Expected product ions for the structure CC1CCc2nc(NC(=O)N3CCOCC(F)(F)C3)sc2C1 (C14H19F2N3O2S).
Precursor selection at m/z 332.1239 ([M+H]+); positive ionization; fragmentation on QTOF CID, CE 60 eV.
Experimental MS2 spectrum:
"74.004","8"
"91.055","6"
"93.070","6"
"120.026","30" <C4H4F2NO+>
"138.996","25" <C5H3N2OS+>
"140.053","4" <C7H10NS+>
"153.012","100" <C6H5N2OS+>
"195.059","90" <C9H11N2OS+>
CCS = 174.8
